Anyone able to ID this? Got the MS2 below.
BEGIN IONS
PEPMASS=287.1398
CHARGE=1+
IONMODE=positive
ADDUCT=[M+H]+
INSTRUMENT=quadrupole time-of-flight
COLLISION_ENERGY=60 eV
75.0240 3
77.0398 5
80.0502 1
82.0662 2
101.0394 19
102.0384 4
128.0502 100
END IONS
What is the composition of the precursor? C16H19N2O3+
For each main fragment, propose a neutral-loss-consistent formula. 128.0502 C9H6N+, 77.0398 C6H5+
Fragment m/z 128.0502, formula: C9H6N+
Neutral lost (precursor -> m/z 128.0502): C7H13NO3
Deduce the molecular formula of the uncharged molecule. C16H18N2O3
Equivalents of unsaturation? 9
Structure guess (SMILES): COC1CC(CO)N(C(=O)c2nccc3ccccc23)C1
